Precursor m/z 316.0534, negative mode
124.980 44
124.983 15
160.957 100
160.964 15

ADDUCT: [M-H]-
NEUTRAL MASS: 317.0585
FORMULA: C14H17Cl2NO3
PRECURSOR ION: C14H16Cl2NO3-
RDBE: 6
SMILES: O=C(O)C1CCCN(CCOc2ccc(Cl)cc2Cl)C1
INSTRUMENT: Bruker timsTOF Pro 2
COLLISION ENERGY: 60 eV
CCS: 170.8
